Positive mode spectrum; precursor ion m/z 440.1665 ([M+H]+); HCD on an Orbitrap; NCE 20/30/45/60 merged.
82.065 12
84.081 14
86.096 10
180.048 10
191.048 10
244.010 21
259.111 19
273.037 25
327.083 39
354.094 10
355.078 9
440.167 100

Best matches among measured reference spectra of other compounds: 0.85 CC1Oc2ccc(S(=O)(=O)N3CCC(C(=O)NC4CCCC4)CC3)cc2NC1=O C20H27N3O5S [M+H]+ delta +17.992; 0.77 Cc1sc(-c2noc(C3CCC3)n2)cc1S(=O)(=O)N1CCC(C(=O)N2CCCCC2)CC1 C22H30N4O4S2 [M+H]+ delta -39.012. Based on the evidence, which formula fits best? C20H29N3O4S2. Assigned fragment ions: 354.094 C15H20N3O3S2+; 327.083 C14H19N2O3S2+; 259.111 C11H19N2O3S+; 244.010 C9H10NO3S2+; 191.048 C6H11N2O3S+; 180.048 C9H10NOS+; 84.081 C5H10N+; 82.065 C5H8N+. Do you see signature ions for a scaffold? 84.081 = tetrahydropyridinium (piperidine type). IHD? 8. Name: N-CYCLOPENTYL-1-{[4-(PYRROLIDINE-1-CARBONYL)THIOPHEN-2-YL]SULFONYL}PIPERIDINE-4-CARBOXAMIDE. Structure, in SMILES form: O=C(NC1CCCC1)C1CCN(S(=O)(=O)c2cc(C(=O)N3CCCC3)cs2)CC1.
